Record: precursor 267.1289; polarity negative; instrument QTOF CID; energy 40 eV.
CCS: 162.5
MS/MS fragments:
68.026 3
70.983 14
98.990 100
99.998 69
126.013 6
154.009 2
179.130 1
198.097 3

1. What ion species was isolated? [M-H]-
2. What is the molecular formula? C12H20N4OS
3. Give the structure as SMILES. CC(Sc1nnc[nH]1)C(=O)NC1CCCCCC1
4. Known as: N-cycloheptyl-2-(4H-1,2,4-triazol-3-ylsulfanyl)propanamide
